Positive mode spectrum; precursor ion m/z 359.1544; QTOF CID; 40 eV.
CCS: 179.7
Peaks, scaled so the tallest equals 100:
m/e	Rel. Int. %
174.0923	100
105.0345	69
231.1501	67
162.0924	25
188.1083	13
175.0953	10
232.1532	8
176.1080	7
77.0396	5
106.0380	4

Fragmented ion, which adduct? [M+H]+
Candidate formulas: C19H28Cl2O2 (+1.4 ppm), C18H22N4O2S (+2.2 ppm), C11H22F3N6O2P (-6.3 ppm); 77 CHNOPSFCl formulas within 10 ppm
State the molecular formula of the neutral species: C18H22N4O2S
What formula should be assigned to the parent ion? C18H23N4O2S+
Which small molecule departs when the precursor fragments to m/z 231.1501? C4H4N2OS
Top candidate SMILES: C1CCN(C(C)C(=O)Nc2nccs2)CCN1C(=O)c1ccccc1
